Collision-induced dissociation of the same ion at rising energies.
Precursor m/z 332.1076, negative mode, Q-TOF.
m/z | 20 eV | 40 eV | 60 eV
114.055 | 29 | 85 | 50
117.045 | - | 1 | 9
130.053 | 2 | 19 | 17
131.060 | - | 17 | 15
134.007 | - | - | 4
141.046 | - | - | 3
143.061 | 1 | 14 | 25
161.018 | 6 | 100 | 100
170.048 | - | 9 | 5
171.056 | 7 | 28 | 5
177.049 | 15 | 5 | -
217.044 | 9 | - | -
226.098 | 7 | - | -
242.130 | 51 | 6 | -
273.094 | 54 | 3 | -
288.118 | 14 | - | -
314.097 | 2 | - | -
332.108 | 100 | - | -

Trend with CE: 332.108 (C16H18N3O3S-) dominant early, 161.018 (C8H5N2S-) dominant late.
1. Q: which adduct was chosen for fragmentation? [M-H]-
2. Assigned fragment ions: 288.118 C15H18N3OS-, 242.130 C14H16N3O-, 177.049 C9H9N2S-, 171.056 C10H7N2O-, 161.018 C8H5N2S-, 143.061 C9H7N2-, 131.060 C8H7N2-, 130.053 C8H6N2-
3. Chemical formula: C16H19N3O3S
4. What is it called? (2R)-1-(2-{2-[(methylsulfanyl)methyl]-1H-1,3-benzodiazol-1-yl}acetyl)pyrrolidine-2-carboxylic acid
5. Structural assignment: CSCc1nc2ccccc2n1CC(=O)N1CCCC1C(=O)O
